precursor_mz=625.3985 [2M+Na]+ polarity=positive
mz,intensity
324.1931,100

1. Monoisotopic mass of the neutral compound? 301.2042
2. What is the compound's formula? C19H27NO2
3. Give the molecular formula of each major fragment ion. 324.1931 C19H27NNaO2+
4. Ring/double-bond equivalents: 7
5. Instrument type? Bruker timsTOF Pro 2
6. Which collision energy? stepped 20/40/60 eV
7. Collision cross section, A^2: 237.4
